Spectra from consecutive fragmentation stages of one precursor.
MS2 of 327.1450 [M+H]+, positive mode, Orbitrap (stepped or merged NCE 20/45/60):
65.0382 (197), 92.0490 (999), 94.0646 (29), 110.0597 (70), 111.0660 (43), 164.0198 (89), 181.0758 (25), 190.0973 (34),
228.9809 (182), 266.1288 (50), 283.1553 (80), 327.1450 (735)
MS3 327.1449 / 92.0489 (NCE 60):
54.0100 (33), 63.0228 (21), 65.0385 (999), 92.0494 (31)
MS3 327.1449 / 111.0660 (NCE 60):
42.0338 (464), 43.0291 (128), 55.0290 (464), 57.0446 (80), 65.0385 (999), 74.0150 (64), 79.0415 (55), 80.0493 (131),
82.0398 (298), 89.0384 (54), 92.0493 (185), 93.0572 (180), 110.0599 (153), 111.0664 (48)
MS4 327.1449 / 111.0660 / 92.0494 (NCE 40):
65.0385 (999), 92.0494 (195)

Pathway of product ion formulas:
C17H19N4O3+, minus C11H13N3O3 gives C6H6N+
Formula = C17H18N4O3
Smiles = O=C(NCc1ccnc(N2CCCC2=O)c1)OCc1cccnc1
